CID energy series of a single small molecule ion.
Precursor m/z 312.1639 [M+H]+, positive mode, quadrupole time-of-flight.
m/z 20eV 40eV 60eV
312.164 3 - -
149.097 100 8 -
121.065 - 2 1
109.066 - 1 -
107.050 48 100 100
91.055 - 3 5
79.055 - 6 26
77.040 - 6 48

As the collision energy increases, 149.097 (C10H13O+) gives way to 107.050 (C7H7O+) as the dominant ion.
Q: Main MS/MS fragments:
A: 149.097 C10H13O+; 107.050 C7H7O+; 79.055 C6H7+; 77.040 C6H5+
Q: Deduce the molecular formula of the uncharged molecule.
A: C16H25NO3S
Q: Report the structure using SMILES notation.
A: CCN(Cc1ccccc1OC(C)C)C1CCS(=O)(=O)C1
